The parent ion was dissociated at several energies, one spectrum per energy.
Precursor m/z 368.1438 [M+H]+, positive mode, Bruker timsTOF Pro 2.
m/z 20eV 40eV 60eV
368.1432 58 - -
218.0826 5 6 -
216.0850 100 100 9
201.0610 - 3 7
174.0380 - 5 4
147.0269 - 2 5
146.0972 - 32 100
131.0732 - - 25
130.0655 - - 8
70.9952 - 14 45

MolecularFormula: C20H21N3O2S
Inferred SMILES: CNC(=O)c1ccc(=O)n(Cc2csc(-c3ccc(C(C)C)cc3)n2)c1
